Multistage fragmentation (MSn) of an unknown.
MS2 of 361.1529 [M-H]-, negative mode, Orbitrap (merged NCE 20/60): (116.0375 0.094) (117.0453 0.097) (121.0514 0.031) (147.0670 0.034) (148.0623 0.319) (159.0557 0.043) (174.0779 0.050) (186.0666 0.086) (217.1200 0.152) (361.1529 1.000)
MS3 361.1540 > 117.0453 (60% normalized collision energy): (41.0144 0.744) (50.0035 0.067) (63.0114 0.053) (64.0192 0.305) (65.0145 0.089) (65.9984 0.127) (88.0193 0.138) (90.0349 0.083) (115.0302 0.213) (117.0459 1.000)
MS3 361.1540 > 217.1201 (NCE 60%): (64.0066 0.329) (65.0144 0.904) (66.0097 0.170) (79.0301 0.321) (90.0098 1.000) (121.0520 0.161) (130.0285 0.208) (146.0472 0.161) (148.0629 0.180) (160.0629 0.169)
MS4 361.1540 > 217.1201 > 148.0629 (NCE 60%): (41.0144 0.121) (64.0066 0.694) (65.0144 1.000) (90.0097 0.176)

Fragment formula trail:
C18H17N8O- -(C11H12N6O)-> C7H5N2-
C18H17N8O- -(C8H4N2O)-> C10H13N6- -(C4H7N)-> C6H6N5-
FORMULA	C18H18N8O
SMILES	Cn1ncc2c(N3CCN(C(=O)c4ccc5nc[nH]c5c4)CC3)ncnc21
